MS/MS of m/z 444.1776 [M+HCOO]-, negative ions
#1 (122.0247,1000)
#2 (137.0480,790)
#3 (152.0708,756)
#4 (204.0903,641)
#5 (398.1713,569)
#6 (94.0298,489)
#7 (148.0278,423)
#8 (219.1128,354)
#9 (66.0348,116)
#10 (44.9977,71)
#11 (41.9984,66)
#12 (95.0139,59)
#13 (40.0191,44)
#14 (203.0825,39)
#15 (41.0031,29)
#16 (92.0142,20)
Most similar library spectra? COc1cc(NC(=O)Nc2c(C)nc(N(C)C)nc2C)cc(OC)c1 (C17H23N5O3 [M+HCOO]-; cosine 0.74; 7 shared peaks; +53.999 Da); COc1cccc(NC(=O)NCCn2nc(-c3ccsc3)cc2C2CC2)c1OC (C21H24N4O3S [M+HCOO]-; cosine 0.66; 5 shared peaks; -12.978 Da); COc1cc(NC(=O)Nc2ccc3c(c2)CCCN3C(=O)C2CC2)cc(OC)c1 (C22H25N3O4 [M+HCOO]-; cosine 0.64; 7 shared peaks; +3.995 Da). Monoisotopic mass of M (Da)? 399.1794. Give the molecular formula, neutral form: C21H25N3O5. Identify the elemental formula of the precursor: C22H26N3O7-. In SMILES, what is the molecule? COc1cccc(NC(=O)Nc2ccc3c(c2)N(C)C(=O)C(C)(C)CO3)c1OC. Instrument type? Orbitrap ID-X, MSn scans merged into one pseudo-MS2. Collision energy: stepped or merged NCE 15/20/40/60.
